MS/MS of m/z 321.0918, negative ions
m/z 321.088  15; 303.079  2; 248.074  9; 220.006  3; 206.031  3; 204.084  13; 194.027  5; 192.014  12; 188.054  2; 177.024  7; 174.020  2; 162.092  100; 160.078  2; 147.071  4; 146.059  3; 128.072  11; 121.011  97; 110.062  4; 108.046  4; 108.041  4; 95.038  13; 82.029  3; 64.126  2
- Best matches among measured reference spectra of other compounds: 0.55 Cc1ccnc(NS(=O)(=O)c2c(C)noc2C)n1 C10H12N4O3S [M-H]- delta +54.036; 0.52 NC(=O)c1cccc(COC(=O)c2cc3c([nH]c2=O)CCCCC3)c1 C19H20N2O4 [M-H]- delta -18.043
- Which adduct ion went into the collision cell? [M-H]-
- Monoisotopic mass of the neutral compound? 322.0987
- Predicted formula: C15H18N2O4S
- Functional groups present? amide; sulfone; benzene ring
- Tentative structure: Cc1cc(CS(=O)(=O)CC(=O)NC(C)c2ccccc2)no1
- Name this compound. 2-[(5-methyl-1,2-oxazol-3-yl)methanesulfonyl]-N-(1-phenylethyl)acetamide
- Instrument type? Bruker timsTOF Pro 2
- Energy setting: 40 eV
- Collision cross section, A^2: 179.6
